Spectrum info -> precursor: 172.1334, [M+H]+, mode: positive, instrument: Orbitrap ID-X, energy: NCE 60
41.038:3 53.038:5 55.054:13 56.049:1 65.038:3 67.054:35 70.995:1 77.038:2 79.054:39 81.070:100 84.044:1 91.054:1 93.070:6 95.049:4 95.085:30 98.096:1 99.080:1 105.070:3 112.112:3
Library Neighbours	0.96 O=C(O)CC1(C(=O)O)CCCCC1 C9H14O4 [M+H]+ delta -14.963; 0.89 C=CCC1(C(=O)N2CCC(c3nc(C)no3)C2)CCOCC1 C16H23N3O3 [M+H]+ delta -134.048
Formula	C9H17NO2
Groups	carboxylic acid, secondary amine
Smiles	CNC1(CC(=O)O)CCCCC1
